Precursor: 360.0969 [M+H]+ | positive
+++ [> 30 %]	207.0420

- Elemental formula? C15H13F4N3O3
- Which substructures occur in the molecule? amide, methoxy, benzene ring, pyrazole, trifluoromethyl, aryl fluoride
- Suggested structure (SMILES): COc1ccc(C(NC(=O)c2cc3n(n2)CCO3)C(F)(F)F)cc1F
- Assigned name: N-[2,2,2-trifluoro-1-(3-fluoro-4-methoxyphenyl)ethyl]-2H,3H-pyrazolo[3,2-b][1,3]oxazole-6-carboxamide
- Instrument: Bruker timsTOF Pro 2
- Energy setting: 40 eV
- Collision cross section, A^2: 256.3
